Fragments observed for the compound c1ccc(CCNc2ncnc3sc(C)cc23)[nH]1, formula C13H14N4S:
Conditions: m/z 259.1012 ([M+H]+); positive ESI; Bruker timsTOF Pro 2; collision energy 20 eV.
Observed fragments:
{82.065, 6},{94.065, 30},{166.044, 58},{168.041, 3},{178.044, 52},{180.041, 2},{259.102, 100}
CCS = 157.9
